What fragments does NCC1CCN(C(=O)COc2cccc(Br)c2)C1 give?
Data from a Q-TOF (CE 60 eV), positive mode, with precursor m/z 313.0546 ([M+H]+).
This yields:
#m/z, int
182.9551, 55
156.9661, 46
154.9497, 999
112.0760, 110
84.0819, 52
82.0663, 324
70.0664, 50
68.0502, 54
CCS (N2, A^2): 158.3
